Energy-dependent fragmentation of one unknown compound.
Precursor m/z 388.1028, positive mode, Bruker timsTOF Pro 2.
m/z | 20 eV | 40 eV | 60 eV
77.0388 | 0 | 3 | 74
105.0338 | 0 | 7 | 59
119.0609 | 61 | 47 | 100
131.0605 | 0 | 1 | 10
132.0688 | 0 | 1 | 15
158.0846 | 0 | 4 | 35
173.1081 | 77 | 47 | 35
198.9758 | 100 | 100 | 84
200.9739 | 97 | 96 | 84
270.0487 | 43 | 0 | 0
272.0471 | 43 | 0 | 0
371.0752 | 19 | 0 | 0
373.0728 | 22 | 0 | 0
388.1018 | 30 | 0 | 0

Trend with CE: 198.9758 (C8H8BrO+) dominant early, 119.0609 (C7H7N2+) dominant late.
- Anyone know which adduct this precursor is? [M+H]+
- Determine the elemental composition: C19H22BrN3O
- Structure, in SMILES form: COc1ccc(CNC(c2nc3ccccc3[nH]2)C(C)C)cc1Br
